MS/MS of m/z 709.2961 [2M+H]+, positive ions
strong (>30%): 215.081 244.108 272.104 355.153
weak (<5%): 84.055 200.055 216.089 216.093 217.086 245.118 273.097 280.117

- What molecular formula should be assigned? C17H18N6O3
- PRECURSOR_FORMULA: C34H37N12O6+
- Interpreted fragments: 355.153 C17H19N6O3+, 272.104 C14H14N3O3+, 244.108 C13H14N3O2+, 215.081 C12H11N2O2+
- Candidate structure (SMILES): c1cc(C)cc(-n2ccc(C(=O)NCC(=O)Nc3cn[nH]c3)n2)c1OC
- MS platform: Bruker timsTOF Pro 2
- CE: stepped 20/40/60 eV
- Collision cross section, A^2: 289.1
